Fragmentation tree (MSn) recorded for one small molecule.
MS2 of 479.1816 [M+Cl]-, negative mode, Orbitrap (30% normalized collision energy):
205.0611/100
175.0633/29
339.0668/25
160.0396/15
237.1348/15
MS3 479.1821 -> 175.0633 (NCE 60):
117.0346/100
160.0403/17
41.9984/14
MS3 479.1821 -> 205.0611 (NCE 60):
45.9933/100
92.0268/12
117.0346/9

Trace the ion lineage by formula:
C21H28ClN6O5- -(C13H21ClN2O4)-> C8H7N4O-
Question: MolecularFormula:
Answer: C21H28N6O5
Question: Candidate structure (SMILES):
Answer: C1C(C)OC(C)CN1C(=O)Cn1cc(NC(=O)NC(CC)c2cccc([N+](=O)[O-])c2)cn1
